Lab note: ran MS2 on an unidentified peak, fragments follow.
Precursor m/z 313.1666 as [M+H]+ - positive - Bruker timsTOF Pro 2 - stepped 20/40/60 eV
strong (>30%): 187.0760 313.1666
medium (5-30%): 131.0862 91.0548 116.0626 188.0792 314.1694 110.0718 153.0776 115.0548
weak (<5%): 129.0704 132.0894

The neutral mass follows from [M+H]+ as 313.1666 - 1.0073 = 312.1593 Da.
Formula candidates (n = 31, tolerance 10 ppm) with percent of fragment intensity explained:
C9H22ClFN8O +1.3 ppm, 66%
C8H22FN8O2P +1.9 ppm, 75%
C17H20N4O2 +2.2 ppm, 87%
Assigned: C17H20N4O2; ppm error +2.2; rings + double bonds 10.
Given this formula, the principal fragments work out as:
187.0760 C12H11O2+, loss of C5H10N4
153.0776 C6H9N4O+, loss of C11H12O
131.0862 C10H11+, loss of C7H10N4O2
129.0704 C10H9+, loss of C7H12N4O2
116.0626 C9H8+, loss of C8H13N4O2
115.0548 C9H7+, loss of C8H14N4O2
110.0718 C5H8N3+, loss of C12H13NO2
Give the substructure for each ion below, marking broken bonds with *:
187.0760 *C(=O)c1oc2c(C)ccc(C)c2c1C
153.0776 *C(=O)NCc1nncn1CC
110.0718 *Cc1nncn1CC
We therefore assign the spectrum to CCn1cnnc1CNC(=O)c1oc2c(C)ccc(C)c2c1C, a compound of formula C17H20N4O2.
